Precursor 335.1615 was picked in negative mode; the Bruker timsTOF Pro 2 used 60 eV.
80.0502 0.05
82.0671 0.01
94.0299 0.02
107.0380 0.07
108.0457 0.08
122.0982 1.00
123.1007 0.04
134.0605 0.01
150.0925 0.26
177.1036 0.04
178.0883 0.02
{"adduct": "[M-H]-", "formula": "C17H24N2O5", "fragments": "150.0925 C9H12NO-; 122.0982 C8H12N-; 108.0457 C6H6NO-; 107.0380 C6H5NO-; 80.0502 C5H6N-", "smiles": "CC(C)Cc1cc(C(=O)NC(C(=O)O)C2CCCOC2)cc(O)n1"}
